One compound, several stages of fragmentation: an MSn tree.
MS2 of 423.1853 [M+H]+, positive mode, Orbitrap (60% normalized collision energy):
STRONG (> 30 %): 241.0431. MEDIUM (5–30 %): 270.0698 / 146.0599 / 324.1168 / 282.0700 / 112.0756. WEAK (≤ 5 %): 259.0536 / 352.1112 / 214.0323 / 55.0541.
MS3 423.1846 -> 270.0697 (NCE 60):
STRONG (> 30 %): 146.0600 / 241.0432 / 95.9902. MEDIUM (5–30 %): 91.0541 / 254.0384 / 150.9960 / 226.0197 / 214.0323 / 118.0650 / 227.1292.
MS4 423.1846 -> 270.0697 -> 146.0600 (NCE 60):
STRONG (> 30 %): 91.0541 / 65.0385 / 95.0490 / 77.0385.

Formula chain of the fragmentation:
C23H27N4O2S+ -(C9H15NO)-> C14H12N3OS+
Question: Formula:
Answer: C23H26N4O2S
Question: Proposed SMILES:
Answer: Cc1ccc(-n2c(N3CCC(C(=O)NCC4CC4)CC3)nc3ccsc3c2=O)cc1
Question: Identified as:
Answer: N-(CYCLOPROPYLMETHYL)-1-[3-(4-METHYLPHENYL)-4-OXO-3H,4H-THIENO[3,2-D]PYRIMIDIN-2-YL]PIPERIDINE-4-CARBOXAMIDE
